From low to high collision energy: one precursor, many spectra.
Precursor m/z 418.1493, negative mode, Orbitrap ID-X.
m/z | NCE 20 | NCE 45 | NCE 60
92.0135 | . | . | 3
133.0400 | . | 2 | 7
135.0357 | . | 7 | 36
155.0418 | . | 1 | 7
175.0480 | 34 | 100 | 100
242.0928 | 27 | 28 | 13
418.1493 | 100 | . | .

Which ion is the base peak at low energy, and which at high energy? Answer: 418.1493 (C20H19F3N5O2-) and 175.0480 (C7H6F3N2-), respectively.
{"adduct": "[M-H]-", "fragments": "242.0928 C13H12N3O2-; 175.0480 C7H6F3N2-", "formula": "C20H20F3N5O2", "smiles": "CN(c1ncccc1C(F)(F)F)C1CCCN(C(=O)c2cc(-c3ccco3)[nH]n2)C1"}
